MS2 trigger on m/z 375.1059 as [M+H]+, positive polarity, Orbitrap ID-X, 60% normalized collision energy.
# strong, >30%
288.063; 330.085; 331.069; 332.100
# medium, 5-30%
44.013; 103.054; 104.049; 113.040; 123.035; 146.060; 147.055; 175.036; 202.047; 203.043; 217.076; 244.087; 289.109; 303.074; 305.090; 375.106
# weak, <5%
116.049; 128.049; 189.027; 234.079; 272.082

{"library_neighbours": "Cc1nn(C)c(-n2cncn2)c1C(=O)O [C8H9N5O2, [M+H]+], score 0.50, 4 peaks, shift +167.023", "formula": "C18H13F3N4O2", "precursor_ion": "C18H14F3N4O2+", "fragments": "332.100 C17H13F3N3O+; 330.085 C17H11F3N3O+; 289.109 C17H13N4O+; 244.087 C16H10N3+; 104.049 C7H6N+", "class": "Diazines / Pyrimidines and pyrimidine derivatives", "name": "GNF-2", "smiles": "NC(=O)c1cccc(-c2cc(Nc3ccc(OC(F)(F)F)cc3)ncn2)c1"}
